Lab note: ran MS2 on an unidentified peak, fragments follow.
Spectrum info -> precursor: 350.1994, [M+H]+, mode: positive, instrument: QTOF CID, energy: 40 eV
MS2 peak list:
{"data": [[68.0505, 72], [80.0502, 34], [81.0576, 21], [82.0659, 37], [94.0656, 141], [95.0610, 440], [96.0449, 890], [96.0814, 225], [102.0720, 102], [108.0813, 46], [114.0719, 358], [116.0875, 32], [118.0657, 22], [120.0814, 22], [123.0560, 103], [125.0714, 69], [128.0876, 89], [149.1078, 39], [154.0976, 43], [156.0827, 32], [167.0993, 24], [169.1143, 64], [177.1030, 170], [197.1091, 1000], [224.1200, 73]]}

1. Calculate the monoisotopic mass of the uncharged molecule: 349.1914
2. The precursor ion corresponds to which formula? C17H25FN5O2+
3. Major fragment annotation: 197.1091 C10H14FN2O+, 114.0719 C6H9FN+, 96.0814 C6H10N+, 96.0449 C5H6NO+, 94.0656 C6H8N+
4. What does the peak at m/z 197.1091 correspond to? C10H14FN2O+
5. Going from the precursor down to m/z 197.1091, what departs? C7H11N3O
6. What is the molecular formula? C17H24FN5O2
7. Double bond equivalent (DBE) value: 8
8. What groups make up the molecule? amide, tertiary amine, pyrrolidine, pyrazole
9. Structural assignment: Cc1cc(CN2CC(F)CC2CN(C)C(=O)Cc2cnn(C)c2)on1
